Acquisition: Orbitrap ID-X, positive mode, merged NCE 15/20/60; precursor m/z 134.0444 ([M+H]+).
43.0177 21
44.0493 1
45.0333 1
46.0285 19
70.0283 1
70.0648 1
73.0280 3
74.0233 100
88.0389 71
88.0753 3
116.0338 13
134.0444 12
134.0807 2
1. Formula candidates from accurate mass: C4H7NO4 (-2.9 ppm)
2. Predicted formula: C4H7NO4
3. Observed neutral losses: H2O (water) to 116.0338; CH2O2 (formic acid (or H2O + CO)) to 88.0389; C2H4O2 (acetic acid) to 74.0233
4. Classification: Carboxylic acids and derivatives / Amino acids, peptides, and analogues
5. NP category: Amino acids and Peptides / Small peptides / Aminoacids
6. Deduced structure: NC(CC(=O)O)C(=O)O
7. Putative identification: L-aspartic acid
8. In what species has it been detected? Caenorhabditis elegans, Homo sapiens, Escherichia coli and others
